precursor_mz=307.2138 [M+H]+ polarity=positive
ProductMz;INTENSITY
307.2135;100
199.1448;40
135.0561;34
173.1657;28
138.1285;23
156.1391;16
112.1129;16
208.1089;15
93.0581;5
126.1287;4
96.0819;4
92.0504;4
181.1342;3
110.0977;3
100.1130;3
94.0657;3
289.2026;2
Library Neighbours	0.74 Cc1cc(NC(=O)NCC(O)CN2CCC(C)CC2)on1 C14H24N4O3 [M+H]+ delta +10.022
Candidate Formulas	C13H27FN4O3 (-0.6 ppm), C9H26N10S (+0.9 ppm), C16H26N4O2 (+3.1 ppm), C16H34OS2 (+4.6 ppm); 11 CHNOPSFCl formulas within 10 ppm
Formula	C16H26N4O2
Fragments	199.1448 C10H19N2O2+, 173.1657 C9H21N2O+, 135.0561 C7H7N2O+
Smiles	CC1CCN(CC(O)CNC(=O)NCc2ccncc2)CC1
Instrument	Bruker timsTOF Pro 2
Collision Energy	stepped 20/40/60 eV
Ccs	172.1
